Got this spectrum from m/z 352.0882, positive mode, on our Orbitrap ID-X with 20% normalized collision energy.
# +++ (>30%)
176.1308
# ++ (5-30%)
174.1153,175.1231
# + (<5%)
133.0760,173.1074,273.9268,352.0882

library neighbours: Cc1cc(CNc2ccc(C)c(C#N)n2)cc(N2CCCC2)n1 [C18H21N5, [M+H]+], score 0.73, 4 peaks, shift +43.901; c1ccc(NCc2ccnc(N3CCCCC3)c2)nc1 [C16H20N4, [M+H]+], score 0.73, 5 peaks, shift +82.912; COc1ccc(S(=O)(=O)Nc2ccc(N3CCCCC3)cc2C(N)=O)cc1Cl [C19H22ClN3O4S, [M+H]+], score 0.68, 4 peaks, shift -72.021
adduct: [M+H]+
formula: C16H18ClN3O2S
groups: aniline nitrogen, sulfonamide, benzene ring, pyridine, aryl chloride
smiles: CC1CN(C)c2ccccc2N(S(=O)(=O)c2cncc(Cl)c2)C1
